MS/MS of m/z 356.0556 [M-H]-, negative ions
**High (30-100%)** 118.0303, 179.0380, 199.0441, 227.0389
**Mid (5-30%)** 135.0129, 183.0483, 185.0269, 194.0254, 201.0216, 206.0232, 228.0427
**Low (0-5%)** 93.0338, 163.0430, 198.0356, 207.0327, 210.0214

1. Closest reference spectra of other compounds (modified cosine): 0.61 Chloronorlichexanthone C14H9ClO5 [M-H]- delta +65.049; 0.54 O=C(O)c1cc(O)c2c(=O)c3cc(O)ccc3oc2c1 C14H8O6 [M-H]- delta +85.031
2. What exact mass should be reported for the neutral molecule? 357.0624
3. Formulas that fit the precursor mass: C16H11F4NO4 (+1.3 ppm), C9H18ClF2NO9 (-2.6 ppm), C14H11ClF3N5O (+6.9 ppm), C12H16ClN7S2 (+8.9 ppm); 122 CHNOPSFCl formulas within 10 ppm
4. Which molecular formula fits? C16H11F4NO4
5. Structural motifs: ester, amide, methoxy, benzene ring, aryl fluoride
6. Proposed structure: COC(=O)c1cc(NC(=O)c2ccccc2OC(F)F)c(F)cc1F
7. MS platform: Bruker timsTOF Pro 2
8. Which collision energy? 60 eV
9. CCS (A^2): 175.1
